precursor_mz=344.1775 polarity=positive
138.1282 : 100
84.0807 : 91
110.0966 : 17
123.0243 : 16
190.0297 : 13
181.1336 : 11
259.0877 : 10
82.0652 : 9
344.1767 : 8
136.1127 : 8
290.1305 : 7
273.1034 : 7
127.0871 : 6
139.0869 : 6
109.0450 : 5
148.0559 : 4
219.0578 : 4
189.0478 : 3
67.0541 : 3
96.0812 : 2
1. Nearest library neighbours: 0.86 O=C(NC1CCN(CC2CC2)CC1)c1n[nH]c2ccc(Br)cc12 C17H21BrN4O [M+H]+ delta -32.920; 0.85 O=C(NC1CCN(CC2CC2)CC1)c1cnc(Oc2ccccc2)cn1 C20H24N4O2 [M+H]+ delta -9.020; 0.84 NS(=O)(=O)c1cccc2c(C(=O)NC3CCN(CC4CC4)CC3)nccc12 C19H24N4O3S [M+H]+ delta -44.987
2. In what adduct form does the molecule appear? [M+H]+
3. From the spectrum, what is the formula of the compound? C19H22FN3O2
4. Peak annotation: 138.1282 C9H16N+, 110.0966 C7H12N+, 84.0807 C5H10N+
5. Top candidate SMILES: O=C(NC1CCN(CC2CC2)CC1)c1cc(-c2ccc(F)cc2)on1
6. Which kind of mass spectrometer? Bruker timsTOF Pro 2
7. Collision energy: 40 eV
8. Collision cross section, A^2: 187.5
